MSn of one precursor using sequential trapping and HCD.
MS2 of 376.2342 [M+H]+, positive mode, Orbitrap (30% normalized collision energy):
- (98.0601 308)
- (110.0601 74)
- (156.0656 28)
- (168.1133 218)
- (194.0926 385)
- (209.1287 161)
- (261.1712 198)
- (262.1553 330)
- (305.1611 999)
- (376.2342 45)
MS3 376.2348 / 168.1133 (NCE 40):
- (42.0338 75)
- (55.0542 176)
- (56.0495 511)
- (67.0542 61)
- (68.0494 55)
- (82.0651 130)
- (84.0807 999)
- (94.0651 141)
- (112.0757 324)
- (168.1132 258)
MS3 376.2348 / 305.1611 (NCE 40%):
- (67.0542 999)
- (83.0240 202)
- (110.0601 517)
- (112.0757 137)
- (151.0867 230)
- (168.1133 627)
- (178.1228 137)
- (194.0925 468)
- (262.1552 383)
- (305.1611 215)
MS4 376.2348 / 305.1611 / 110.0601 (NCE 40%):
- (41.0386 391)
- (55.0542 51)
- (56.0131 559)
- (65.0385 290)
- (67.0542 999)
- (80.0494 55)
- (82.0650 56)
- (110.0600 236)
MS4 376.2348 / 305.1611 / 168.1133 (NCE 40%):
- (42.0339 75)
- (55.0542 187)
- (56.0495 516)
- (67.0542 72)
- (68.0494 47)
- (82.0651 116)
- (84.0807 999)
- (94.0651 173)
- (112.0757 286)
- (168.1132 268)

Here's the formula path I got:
C19H30N5O3+, minus C11H16N2O2 gives C8H14N3O+
C19H30N5O3+, minus C4H9N gives C15H21N4O3+, minus C9H13N3O2 gives C6H8NO+
C19H30N5O3+, minus C4H9N gives C15H21N4O3+, minus C7H7NO2 gives C8H14N3O+
Molecular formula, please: C19H29N5O3
Propose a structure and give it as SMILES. Cc1noc(C2CCN(C(=O)C3CCN(C(=O)N4CCCC4)CC3)CC2)n1
